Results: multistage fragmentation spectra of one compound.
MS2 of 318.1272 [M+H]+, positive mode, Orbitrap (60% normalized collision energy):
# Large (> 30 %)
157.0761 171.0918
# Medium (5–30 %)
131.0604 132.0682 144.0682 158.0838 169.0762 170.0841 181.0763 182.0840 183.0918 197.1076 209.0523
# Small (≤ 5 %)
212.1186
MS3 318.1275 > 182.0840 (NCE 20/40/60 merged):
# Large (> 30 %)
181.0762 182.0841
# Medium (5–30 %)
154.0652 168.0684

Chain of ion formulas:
C16H20N3O2S+ -(C4H10NO2S)-> C12H10N2+
Question: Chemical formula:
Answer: C16H19N3O2S
Question: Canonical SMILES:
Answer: O=S(=O)(C1CC1)N1CCC(c2ccc3cccnc3n2)CC1
Question: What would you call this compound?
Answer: 2-[1-(cyclopropanesulfonyl)piperidin-4-yl]-1,8-naphthyridine
